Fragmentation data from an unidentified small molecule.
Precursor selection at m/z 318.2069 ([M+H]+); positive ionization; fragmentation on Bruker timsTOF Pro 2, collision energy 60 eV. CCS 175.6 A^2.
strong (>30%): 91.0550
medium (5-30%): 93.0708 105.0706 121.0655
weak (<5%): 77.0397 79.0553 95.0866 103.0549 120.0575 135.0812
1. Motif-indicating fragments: 91.0550 = benzyl/tropylium; 77.0397 = phenyl
2. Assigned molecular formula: C19H27NO3
3. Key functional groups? amide, methoxy, benzene ring, morpholine
4. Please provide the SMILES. COc1ccccc1CCC(=O)N1CCOCC12CCCCC2
